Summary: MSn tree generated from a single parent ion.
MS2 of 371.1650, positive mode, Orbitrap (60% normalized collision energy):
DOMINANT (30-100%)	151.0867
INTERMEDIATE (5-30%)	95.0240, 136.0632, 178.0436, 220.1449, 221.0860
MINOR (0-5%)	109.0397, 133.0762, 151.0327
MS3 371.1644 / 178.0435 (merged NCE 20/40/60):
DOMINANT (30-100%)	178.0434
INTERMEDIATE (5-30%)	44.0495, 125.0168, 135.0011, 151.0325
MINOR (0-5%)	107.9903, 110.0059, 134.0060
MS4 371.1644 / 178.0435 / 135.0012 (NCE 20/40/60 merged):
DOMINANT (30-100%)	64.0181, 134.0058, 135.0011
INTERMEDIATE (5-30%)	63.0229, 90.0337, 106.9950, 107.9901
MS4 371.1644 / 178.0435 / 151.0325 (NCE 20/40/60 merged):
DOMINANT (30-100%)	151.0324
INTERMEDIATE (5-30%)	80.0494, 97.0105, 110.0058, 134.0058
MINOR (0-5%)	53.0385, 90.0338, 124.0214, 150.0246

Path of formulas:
C18H23N6OS+, minus C10H15N3O gives C8H8N3S+, minus C2H5N gives C6H3N2S+
C18H23N6OS+, minus C10H15N3O gives C8H8N3S+, minus CHN gives C7H7N2S+
What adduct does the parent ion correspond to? [M+H]+
Assigned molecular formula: C18H22N6OS
What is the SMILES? CC(C)(C)c1[nH]ncc1C(=O)N1CCN(c2ncnc3sccc23)CC1
